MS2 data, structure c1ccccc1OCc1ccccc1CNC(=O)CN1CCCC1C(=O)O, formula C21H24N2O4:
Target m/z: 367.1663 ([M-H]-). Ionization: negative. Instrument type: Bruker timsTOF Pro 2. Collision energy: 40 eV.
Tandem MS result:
93.0350/100.0 = C6H5O-, 110.0612/2.3 = C6H8NO-, 112.0402/6.8 = C5H6NO2-, 114.0559/5.3 = C5H8NO2-, 125.0721/3.3 = C6H9N2O-,
126.0563/28.4 = C6H8NO2-
CCS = 189.3
